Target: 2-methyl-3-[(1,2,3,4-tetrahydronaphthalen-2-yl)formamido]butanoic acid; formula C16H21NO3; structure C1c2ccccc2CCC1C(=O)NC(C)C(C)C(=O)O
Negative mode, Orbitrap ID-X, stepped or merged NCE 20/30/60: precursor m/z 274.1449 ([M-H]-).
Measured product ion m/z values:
ions = [(41.9981,356,"CNO-"),(73.0290,76,"C3H5O2-"),(116.0712,151,"C5H10NO2-"),(174.0917,936,"C11H12NO-"),(274.1442,1000,"C16H20NO3-")]
